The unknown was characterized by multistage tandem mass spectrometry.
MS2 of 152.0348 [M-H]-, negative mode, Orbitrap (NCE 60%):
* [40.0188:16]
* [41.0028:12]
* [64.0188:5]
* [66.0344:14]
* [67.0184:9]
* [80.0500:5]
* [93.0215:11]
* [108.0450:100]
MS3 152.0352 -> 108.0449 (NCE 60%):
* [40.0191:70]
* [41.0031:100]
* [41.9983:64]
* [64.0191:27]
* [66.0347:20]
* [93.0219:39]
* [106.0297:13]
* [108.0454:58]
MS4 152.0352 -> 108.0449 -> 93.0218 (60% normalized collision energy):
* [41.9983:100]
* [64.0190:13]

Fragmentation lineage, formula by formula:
C7H6NO3- -(CO2)-> C6H6NO- -(CH3)-> C5H3NO-
Identify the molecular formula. C7H7NO3
Predicted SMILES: Cc1cc[nH]c(=O)c1C(=O)O
